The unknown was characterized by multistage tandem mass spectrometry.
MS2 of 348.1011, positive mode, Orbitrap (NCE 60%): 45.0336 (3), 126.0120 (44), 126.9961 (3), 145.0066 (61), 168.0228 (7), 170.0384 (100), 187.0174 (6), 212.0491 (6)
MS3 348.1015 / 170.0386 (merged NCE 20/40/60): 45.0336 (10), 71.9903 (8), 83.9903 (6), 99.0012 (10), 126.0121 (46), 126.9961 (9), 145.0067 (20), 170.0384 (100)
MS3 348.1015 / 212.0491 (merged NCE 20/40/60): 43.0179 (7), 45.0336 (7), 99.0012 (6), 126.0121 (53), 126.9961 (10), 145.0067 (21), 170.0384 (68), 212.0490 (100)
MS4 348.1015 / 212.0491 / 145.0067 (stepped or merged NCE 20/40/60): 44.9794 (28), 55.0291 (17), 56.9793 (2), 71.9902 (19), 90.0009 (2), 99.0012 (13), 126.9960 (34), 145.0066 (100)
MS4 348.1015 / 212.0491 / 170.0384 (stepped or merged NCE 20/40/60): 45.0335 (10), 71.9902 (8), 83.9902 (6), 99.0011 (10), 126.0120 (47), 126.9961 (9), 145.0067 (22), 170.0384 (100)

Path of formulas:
C16H18N3O4S+, minus C10H10O3 gives C6H8N3OS+
C16H18N3O4S+, minus C8H8O2 gives C8H10N3O2S+, minus C2H2O gives C6H8N3OS+
Adduct	[M+H]+
Formula	C16H17N3O4S
Smiles	COc1ccc2c(c1)OCCN(C(=O)c1csc(NC(C)=O)n1)C2
